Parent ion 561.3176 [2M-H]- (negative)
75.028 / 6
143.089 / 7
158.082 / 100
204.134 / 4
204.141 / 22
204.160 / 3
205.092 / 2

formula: C15H23NO4
fragments: 204.141 C13H18NO-; 158.082 C7H12NO3-
groups: carboxylic acid, amide, methoxy, pyrrolidine
smiles: COC1CC(CC(=O)O)N(C(=O)CC2=CCCCC2)C1
name: 2-{1-[2-(cyclohex-1-en-1-yl)acetyl]-4-methoxypyrrolidin-2-yl}acetic acid
instrument: Bruker timsTOF Pro 2
collision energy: 60 eV
ccs: 231.1
